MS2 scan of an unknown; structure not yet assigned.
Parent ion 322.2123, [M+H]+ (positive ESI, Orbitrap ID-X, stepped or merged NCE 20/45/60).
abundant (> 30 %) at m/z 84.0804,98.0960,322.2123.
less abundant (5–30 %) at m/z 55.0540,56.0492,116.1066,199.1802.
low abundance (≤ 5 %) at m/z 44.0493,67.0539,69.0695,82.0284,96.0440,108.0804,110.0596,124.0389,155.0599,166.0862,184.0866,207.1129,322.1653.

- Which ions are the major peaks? 98.0960 C6H12N+; 84.0804 C5H10N+; 56.0492 C3H6N+
- Note: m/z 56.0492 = C3H6N+
- Signature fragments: 84.0804 = tetrahydropyridinium (piperidine type)
- Neutral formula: C17H27N3O3
- Ring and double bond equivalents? 6
- Substructures: amide; tertiary amine; piperidine; pyrrolidine
- Give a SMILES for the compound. Cc1cc(CC(=O)N2CCC(OCCN3CCCC3)CC2)on1
